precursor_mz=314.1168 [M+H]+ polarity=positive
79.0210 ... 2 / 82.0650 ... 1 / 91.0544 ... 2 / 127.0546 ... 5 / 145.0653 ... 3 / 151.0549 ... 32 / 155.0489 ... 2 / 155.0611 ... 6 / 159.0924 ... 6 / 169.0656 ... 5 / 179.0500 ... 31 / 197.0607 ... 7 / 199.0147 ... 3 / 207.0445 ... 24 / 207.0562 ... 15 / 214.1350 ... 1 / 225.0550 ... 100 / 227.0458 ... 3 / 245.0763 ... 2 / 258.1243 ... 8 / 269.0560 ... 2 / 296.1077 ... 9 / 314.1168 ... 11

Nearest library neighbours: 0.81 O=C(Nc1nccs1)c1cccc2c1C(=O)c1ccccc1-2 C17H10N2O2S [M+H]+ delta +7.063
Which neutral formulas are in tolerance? C13H25ClFNS2 (-1.8 ppm), C8H20ClN7O2S (+2.4 ppm), C21H15NO2 (-2.4 ppm), C15H20ClNO4 (+4.6 ppm); 20 CHNOPSFCl formulas within 5 ppm
Which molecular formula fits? C21H15NO2
Which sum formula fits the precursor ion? C21H16NO2+
From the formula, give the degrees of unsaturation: 15
SMILES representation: Cc1cccc(NC(=O)c2cccc3c2C(=O)c2ccccc2-3)c1
Instrument: Orbitrap ID-X
Energy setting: merged NCE 20/30/60
